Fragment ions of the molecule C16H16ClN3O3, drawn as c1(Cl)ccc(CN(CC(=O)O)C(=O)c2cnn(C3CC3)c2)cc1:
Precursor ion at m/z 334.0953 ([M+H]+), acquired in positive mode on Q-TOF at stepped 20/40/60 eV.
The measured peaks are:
135.0560 / 100 <C7H7N2O+> | 125.0156 / 52 <C7H6Cl+> | 334.0967 / 25 <C16H17ClN3O3+> | 95.0245 / 9 <C4H3N2O+> | 89.0392 / 4 <C7H5+> | 233.0853 / 3 | 99.0006 / 2
CCS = 262.1
